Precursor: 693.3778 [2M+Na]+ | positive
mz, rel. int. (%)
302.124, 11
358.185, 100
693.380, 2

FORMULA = C16H25N5O3
PRECURSOR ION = C32H50N10NaO6+
SMILES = CC(C)(C)n1cnc(C(=O)NC2CCC(=O)NC2C2CCCO2)n1
INSTRUMENT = Bruker timsTOF Pro 2
COLLISION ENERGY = 20/40/60 eV combined
CCS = 265.5
